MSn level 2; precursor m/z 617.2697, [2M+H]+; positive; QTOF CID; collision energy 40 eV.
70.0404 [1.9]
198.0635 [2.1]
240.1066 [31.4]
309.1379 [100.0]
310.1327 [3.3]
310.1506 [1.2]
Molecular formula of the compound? C14H20N4O2S
Exercise: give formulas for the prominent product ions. 309.1379 C14H21N4O2S+
Functional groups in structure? sulfonamide, benzene ring
In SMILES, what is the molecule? CC(C)(C)c1ccc(S(=O)(=O)NCCn2cnnc2)cc1
